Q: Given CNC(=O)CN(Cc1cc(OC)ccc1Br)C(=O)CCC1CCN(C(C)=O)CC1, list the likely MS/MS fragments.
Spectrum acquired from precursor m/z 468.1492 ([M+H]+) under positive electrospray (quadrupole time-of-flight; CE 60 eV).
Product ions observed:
198.9761, 100%; 168.9653, 7%; 140.1078, 24%; 122.0971, 5%; 120.0580, 4%; 91.0546, 3%
